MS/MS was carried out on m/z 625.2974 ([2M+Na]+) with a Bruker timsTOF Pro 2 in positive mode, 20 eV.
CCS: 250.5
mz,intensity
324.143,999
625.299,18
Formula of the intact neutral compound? C15H19N5O2.
